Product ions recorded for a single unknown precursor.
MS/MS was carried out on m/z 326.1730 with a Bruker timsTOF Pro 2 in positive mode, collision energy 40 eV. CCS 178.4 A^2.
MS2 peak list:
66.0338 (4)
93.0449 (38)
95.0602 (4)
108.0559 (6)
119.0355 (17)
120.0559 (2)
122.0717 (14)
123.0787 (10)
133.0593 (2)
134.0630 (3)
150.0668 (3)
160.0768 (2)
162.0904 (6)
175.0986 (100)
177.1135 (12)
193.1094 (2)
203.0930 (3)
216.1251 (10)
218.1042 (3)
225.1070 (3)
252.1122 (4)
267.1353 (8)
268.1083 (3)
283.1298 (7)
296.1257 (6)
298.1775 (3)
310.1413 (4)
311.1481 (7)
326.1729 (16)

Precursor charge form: [M+H]+. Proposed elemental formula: C16H19N7O. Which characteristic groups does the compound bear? amide, pyrimidine. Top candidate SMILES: CN(Cc1cnccn1)C(=O)c1cc(C(C)(C)C)n2ncnc2n1. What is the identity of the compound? 7-tert-butyl-N-methyl-N-[(pyrazin-2-yl)methyl]-[1,2,4]triazolo[1,5-a]pyrimidine-5-carboxamide.
